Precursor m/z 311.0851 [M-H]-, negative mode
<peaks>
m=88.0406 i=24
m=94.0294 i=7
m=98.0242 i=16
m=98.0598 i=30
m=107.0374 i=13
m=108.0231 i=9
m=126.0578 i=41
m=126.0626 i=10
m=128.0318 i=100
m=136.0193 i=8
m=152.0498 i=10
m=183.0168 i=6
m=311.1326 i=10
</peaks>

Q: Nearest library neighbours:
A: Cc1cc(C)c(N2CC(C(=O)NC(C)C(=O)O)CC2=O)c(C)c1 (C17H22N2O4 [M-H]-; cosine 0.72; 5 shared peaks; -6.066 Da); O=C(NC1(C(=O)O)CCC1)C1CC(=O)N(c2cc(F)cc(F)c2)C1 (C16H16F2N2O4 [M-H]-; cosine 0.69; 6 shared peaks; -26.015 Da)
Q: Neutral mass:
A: 312.0922
Q: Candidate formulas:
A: C14H14F2N2O4 (+0.7 ppm), C11H15F3N2O5 (-3.0 ppm), C9H15ClF2N6O2 (+3.4 ppm); 58 CHNOPSFCl formulas within 10 ppm
Q: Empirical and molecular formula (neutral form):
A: C14H14F2N2O4
Q: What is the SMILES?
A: CC(NC(=O)C1CC(=O)N(c2ccc(F)cc2F)C1)C(=O)O
Q: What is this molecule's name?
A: (2R)-2-{[1-(2,4-difluorophenyl)-5-oxopyrrolidin-3-yl]formamido}propanoic acid
Q: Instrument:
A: Bruker timsTOF Pro 2
Q: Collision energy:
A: 40 eV
Q: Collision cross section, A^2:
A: 181.4
